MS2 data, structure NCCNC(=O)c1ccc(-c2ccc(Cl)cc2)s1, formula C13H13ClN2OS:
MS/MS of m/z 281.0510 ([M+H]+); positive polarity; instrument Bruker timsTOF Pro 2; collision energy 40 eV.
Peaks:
- strong (>30%): 149.0156, 220.9824 [C11H6ClOS+]
- medium (5-30%): 192.9875 [C10H6ClS+], 264.0244 [C13H11ClNOS+]
